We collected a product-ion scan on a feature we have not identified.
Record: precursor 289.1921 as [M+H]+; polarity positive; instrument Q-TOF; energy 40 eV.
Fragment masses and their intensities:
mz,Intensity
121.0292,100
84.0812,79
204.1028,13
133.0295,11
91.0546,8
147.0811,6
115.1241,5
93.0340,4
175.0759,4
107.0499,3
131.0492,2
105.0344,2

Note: [M+H]+ assumed; M = 289.1921 - 1.0073 = 288.1848 Da.
Mass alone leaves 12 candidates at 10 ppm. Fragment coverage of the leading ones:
C10H24N8S +1.2 ppm, 93%
C17H24N2O2 +3.6 ppm, 100%
C12H25ClN6 +6.6 ppm, 96%
C10H21FN8O +9.0 ppm, 50%
Best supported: C17H24N2O2, mass error +3.6 ppm, RDBE 7.
Proposed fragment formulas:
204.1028 C12H14NO2+, loss of C5H11N
175.0759 C11H11O2+, loss of C6H14N2
147.0811 C10H11O+, loss of C7H14N2O
133.0295 C8H5O2+, loss of C9H20N2
121.0292 C7H5O2+, loss of C10H20N2
115.1241 C6H15N2+, loss of C11H10O2
93.0340 C6H5O+, loss of C11H20N2O
91.0546 C7H7+, loss of C10H18N2O2
84.0812 C5H10N+, loss of C12H15NO2; tetrahydropyridinium (piperidine type)
Each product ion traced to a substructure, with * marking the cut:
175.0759 *C(=O)c1ccccc1OCC1CC1
147.0811 *c1ccccc1OCC1CC1
133.0295 *COc1ccccc1C(*)=O
121.0292 *Oc1ccccc1C(*)=O
Answer: 1-[2-(cyclopropylmethoxy)benzoyl]-N-methylpiperidin-3-amine; C17H24N2O2; CNC1CCCN(C(=O)c2ccccc2OCC2CC2)C1
